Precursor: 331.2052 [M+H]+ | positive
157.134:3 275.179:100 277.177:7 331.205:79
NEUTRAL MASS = 330.1977
FORMULA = C16H30N2O3S
FRAGMENTS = 275.179 C13H27N2O2S+, 157.134 C8H17N2O+
GROUPS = amide, sulfonamide
SMILES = CCC(=O)N1CCCN(S(=O)(=O)CC2CCCC(C)C2)CC1
INSTRUMENT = Bruker timsTOF Pro 2
COLLISION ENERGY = 20 eV
CCS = 178.7
